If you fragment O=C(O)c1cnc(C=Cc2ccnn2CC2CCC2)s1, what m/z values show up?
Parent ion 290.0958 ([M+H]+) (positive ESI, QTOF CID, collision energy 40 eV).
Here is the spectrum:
92.0502, 27 (C6H6N+)
93.0475, 9
98.0064, 8
104.0502, 11 (C7H6N+)
109.0114, 16
116.0501, 10 (C8H6N+)
117.0577, 36 (C8H7N+)
120.0564, 11
121.0399, 9
124.0218, 12
132.0563, 10
137.0174, 13
148.0222, 13
149.0299, 41
150.0377, 60
151.0353, 16
176.0286, 33 (C8H6N3S+)
178.0440, 32 (C8H8N3S+)
194.0275, 11
222.0339, 100 (C9H8N3O2S+)
CCS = 172.9
